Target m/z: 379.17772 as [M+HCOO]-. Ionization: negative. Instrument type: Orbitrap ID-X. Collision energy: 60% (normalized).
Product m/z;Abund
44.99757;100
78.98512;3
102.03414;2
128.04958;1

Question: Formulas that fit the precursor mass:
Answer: C20H22N4O (+0.5 ppm), C12H23F5N4O (+0.9 ppm), C14H27ClF4N2 (-1.1 ppm), C9H25ClF2N8O (-3.8 ppm); 15 CHNOPSFCl formulas within 5 ppm
Question: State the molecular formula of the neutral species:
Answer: C20H22N4O
Question: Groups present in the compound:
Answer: amide, nitrile, benzene ring, pyridine, pyrrolidine
Question: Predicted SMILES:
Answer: N#Cc1ccc(CCC(=O)NCC2CCCN2c2ccccn2)cc1
